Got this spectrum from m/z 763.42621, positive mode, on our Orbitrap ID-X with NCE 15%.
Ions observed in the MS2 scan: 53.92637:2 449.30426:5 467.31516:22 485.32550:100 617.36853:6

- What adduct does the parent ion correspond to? [M+H]+
- What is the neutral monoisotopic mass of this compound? 762.4190
- What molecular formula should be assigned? C41H62O13
- Which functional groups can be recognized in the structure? ketone, alcohol, glycoside, steroid-type tetracycle
- Identify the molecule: Picfeltarraenin IA
- Identify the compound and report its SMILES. CC(C)C1=CC(=O)C(C)(C2C(O)CC3(C)C4CC=C5C(CCC(OC6OCC(O)C(O)C6OC6OC(C)C(O)C(O)C6O)C5(C)C)C4(C)C(=O)CC23C)O1
- List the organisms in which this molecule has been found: Picria felterrae
